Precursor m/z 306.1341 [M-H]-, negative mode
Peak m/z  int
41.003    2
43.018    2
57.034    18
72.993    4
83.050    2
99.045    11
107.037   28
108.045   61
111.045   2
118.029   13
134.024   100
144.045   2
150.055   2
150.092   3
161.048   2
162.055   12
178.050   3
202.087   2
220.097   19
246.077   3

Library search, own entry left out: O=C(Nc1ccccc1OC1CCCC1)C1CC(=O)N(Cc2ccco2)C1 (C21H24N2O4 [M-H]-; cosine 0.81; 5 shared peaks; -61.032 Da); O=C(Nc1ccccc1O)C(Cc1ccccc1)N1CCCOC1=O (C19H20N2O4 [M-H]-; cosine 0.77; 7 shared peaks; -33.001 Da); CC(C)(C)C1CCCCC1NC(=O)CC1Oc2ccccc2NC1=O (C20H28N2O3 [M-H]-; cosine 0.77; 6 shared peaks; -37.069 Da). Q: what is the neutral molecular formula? C16H21NO5. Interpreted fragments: 134.024 C7H4NO2-; 108.045 C6H6NO-; 107.037 C6H5NO-. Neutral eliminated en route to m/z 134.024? C9H16O3. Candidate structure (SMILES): CCCOc1ccccc1NC(=O)C1CC(C)C(C(=O)O)O1. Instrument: Orbitrap ID-X. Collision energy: NCE 45.
